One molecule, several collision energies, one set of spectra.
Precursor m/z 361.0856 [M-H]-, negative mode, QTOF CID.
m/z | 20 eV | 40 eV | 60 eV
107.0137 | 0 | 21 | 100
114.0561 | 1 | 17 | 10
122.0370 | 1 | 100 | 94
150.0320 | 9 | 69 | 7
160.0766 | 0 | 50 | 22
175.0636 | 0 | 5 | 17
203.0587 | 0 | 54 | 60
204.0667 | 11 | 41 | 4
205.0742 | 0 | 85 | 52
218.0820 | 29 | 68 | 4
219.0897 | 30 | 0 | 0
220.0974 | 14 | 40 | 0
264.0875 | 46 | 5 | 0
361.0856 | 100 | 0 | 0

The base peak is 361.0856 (C17H17N2O5S-) when the collision energy is low and 107.0137 (C6H3O2-) when it is high.
Question: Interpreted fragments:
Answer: 264.0875 C13H14NO5-, 220.0974 C12H14NO3-, 219.0897 C12H13NO3-, 218.0820 C12H12NO3-, 205.0742 C11H11NO3-, 204.0667 C11H10NO3-, 203.0587 C11H9NO3-, 160.0766 C10H10NO-
Question: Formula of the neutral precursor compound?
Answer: C17H18N2O5S
Question: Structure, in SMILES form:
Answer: COc1cc(C(=O)N2CCCC2C(=O)O)ccc1OCc1cscn1
